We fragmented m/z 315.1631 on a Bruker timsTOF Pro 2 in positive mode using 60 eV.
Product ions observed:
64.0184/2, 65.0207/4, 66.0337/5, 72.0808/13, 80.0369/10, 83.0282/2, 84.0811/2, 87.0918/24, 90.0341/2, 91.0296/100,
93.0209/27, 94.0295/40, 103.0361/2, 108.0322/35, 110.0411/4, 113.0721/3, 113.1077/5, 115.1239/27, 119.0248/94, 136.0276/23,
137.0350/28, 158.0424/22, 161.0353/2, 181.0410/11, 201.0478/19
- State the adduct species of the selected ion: [M+H]+
- Give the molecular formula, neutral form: C14H20F2N4O2
- Structure, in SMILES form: CN1CCCN(C(=O)Nc2cccc(OCC(F)F)n2)CC1
